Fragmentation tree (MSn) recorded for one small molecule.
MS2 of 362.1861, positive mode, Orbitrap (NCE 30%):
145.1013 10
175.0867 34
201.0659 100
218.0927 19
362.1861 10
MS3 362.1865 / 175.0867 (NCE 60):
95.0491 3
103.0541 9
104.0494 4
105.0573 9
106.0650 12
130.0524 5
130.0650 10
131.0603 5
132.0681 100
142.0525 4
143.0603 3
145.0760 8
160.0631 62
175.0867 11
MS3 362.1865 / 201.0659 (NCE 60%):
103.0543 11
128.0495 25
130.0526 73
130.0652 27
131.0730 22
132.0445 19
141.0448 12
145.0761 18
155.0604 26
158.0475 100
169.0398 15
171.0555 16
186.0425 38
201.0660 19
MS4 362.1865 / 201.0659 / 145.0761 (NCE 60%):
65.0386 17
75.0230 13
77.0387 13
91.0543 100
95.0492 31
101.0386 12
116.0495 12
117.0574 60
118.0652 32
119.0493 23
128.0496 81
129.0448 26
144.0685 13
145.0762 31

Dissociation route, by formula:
C22H24N3O2+, minus C12H13NO gives C10H11N2O+
C22H24N3O2+, minus C11H15N gives C11H9N2O2+, minus C2O2 gives C9H9N2+
Precursor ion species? [M+H]+
Candidate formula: C22H23N3O2
Best-matching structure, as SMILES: Cn1c(=O)ccc2ccc(NC(=O)NC3(C)CCCc4ccccc43)cc21
